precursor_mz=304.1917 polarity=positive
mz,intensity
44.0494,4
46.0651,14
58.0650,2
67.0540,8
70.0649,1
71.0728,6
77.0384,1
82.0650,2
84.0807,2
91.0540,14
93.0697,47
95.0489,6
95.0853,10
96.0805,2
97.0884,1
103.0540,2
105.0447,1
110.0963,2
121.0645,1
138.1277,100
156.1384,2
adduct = [M]+
formula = C18H26NO3+
precursor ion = C18H26NO3+
fragments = 138.1277 C9H16N+; 95.0853 C7H11+; 93.0697 C7H9+; 91.0540 C7H7+; 71.0728 C4H9N+; 67.0540 C5H7+; 46.0651 C2H8N+; 44.0494 C2H6N+
groups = ester, alcohol, quaternary ammonium, benzene ring, piperidine, pyrrolidine
name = Methylatropine
smiles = C[N+]1(C)C2CCC1CC(OC(=O)C(CO)c1ccccc1)C2
instrument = Orbitrap ID-X
collision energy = 60% (normalized)
